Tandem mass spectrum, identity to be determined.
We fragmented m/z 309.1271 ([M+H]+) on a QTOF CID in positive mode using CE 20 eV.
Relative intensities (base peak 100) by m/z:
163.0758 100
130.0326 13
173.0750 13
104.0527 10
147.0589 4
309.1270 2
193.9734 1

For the [M+H]+ case the neutral comes to 309.1271 - 1.0073 = 308.1198 Da.
Accurate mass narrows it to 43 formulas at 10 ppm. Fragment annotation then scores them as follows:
C8H20N8OS2 -1.1 ppm, 99%
C15H20N2O3S +1.2 ppm, 99%
C10H21ClN6OS +3.9 ppm, 99%
C9H21N6O2PS +4.5 ppm, 99%
Fragments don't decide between C15H20N2O3S and C8H20N8OS2 here. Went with C15H20N2O3S (+1.2 ppm, RDBE 7).
Key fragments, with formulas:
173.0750 C7H13N2OS+, loss of C8H8O2
163.0758 C10H11O2+, loss of C5H10N2OS
147.0589 C5H11N2OS+, loss of C10H10O2
130.0326 C5H8NOS+, loss of C10H13NO2
104.0527 C4H10NS+, loss of C11H11NO3
Here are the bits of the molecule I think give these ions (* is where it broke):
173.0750 *C(C)NC(=O)N1CCSCC1
163.0758 *C(C)c1ccc2c(c1)OCCO2
147.0589 *NC(=O)N1CCSCC1
130.0326 *C(=O)N1CCSCC1
The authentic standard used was N-[1-(2,3-dihydro-1,4-benzodioxin-6-yl)ethyl]thiomorpholine-4-carboxamide, C15H20N2O3S, SMILES CC(NC(=O)N1CCSCC1)c1ccc2c(c1)OCCO2.
